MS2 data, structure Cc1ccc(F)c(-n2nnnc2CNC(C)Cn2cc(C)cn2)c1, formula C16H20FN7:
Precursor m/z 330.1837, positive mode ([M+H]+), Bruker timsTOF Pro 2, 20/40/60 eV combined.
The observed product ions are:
S [>30%] at m/z 152.119 [C8H14N3+].
M [5-30%] at m/z 70.065 [C4H8N+]	83.060 [C4H7N2+]	95.060 [C5H7N2+]	123.092 [C7H11N2+].
W [<5%] at m/z 163.068	330.183 [C16H21FN7+].
CCS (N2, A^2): 178.6
